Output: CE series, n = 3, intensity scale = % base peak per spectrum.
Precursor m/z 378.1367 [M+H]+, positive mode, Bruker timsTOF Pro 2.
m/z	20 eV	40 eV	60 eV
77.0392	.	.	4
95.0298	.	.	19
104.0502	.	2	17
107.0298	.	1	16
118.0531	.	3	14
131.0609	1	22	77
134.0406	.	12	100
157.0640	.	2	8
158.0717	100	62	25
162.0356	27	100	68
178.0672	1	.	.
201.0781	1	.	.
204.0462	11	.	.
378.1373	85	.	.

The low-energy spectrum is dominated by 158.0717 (C9H8N3+), the high-energy spectrum by 134.0406 (C8H5FN+).
{"formula": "C20H16FN5O2", "smiles": "Cc1onc(-c2ccc(F)cc2)c1C(=O)NCc1cccnc1-n1cccn1", "name": "3-(4-fluorophenyl)-5-methyl-N-{[2-(1H-pyrazol-1-yl)pyridin-3-yl]methyl}-1,2-oxazole-4-carboxamide"}
